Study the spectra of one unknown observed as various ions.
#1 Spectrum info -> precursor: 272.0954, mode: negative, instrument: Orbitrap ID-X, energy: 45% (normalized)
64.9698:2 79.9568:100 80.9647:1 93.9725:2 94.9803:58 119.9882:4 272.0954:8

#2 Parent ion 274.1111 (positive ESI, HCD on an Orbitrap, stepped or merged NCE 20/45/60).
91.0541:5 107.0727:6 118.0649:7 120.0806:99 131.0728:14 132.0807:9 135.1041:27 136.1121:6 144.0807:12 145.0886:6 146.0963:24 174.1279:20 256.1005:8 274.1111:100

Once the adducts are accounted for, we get 273.1027 from 272.0954 as [M-H]-; 273.1038 from 274.1111 as [M+H]+.
{"formula": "C12H19NO4S", "fragments": "from the [M+H]+ precursor, 174.1279 C12H16N+, 146.0963 C10H12N+, 135.1041 C9H13N+, 131.0728 C9H9N+, 120.0806 C8H10N+", "smiles": "C(C)N(CC(O)CS(=O)(=O)O)c1cccc(C)c1", "name": "N-Ethyl-N-(2-hydroxy-3-sulfopropyl)-3-toluidine"}
